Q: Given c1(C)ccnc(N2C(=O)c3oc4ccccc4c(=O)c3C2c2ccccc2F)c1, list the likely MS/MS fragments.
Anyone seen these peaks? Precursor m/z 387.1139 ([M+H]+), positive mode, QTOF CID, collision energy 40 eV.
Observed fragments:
92.050 120
135.056 170
171.056 176
219.093 50
233.061 87
239.099 103
249.056 50
253.067 134
263.082 999
267.094 132
291.077 352
311.119 43
339.114 773
359.120 310
367.109 97
387.115 266
CCS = 185.8
